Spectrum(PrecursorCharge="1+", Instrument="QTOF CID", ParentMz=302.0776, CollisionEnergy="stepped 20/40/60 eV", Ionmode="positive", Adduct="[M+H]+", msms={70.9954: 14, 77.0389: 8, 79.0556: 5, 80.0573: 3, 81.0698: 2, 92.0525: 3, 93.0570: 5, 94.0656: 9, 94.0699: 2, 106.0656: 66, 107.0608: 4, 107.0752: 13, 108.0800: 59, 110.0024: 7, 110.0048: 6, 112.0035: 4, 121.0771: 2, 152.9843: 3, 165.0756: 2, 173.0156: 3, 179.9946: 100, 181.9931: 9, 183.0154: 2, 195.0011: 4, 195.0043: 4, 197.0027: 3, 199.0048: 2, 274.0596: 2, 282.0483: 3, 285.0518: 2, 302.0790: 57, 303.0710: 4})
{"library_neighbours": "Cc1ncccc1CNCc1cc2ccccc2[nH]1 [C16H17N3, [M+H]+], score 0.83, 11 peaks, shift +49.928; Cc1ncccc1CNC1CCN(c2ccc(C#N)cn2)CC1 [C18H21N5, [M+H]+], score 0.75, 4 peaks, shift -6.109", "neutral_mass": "301.0707", "formula": "C15H15N3S2", "groups": "secondary amine; pyridine; thiophene; thiazole", "smiles": "Cc1ccc(CNCc2csc(-c3cccs3)n2)cn1", "name": "[(6-methylpyridin-3-yl)methyl]({[2-(thiophen-2-yl)-1,3-thiazol-4-yl]methyl})amine"}
